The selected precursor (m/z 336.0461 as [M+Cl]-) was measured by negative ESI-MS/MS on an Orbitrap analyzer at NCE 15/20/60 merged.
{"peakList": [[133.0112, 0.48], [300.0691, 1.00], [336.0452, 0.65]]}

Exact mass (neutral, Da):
301.0773
Molecular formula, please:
C16H15NO3S
Can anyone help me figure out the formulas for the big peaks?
300.0691 C16H14NO3S-; 133.0112 C8H5S-
Identify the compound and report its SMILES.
CC(O)(CNC(=O)c1cc2ccccc2s1)c1ccco1
